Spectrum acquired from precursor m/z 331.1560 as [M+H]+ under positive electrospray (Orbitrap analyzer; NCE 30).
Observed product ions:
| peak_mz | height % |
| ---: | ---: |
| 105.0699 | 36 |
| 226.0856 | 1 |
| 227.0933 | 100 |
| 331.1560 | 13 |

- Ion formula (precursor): C20H19N4O+
- Peak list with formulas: 227.0933 C12H11N4O+, 105.0699 C8H9+
- Assign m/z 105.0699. C8H9+
- From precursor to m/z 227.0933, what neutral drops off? C8H8
- Top-ranked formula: C20H18N4O
- Groups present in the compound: phenol, benzene ring, pyrimidine
- What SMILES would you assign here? CC(Nc1ncnc2[nH]c(-c3ccc(O)cc3)cc12)c1ccccc1
